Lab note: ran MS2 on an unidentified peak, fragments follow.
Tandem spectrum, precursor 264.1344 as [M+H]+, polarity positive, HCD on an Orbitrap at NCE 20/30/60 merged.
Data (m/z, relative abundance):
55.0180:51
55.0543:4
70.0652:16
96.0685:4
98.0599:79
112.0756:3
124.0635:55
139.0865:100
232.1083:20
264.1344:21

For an [M+H]+ ion, the uncharged species has mass 264.1344 - 1.0073 = 263.1271 Da.
Candidates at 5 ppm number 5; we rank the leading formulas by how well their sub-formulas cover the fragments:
C13H17N3O3 +0.5 ppm, 100%
C8H18ClN7O +3.8 ppm, 100%
C10H18FN3O4 -3.8 ppm, 100%
C7H18N7O2P +4.4 ppm, 94%
Coverage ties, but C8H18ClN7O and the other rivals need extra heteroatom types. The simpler C13H17N3O3 is right (+0.5 ppm; RDBE 7).
Consistent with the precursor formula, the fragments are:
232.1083 C12H14N3O2+, loss of methanol (CH4O)
139.0865 C7H11N2O+, loss of C6H7NO2
124.0635 C6H8N2O+, loss of C7H10NO2
98.0599 C5H8NO+, loss of C8H10N2O2
70.0652 C4H8N+, loss of C9H10N2O3
55.0543 C4H7+, loss of C9H11N3O3
55.0180 C3H3O+, loss of C10H15N3O2
Compound: (2R)-N-(2-methoxy-5-methylpyridin-3-yl)-6-oxopiperidine-2-carboxamide. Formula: C13H17N3O3. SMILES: COc1ncc(C)cc1NC(=O)C1CCCC(=O)N1.
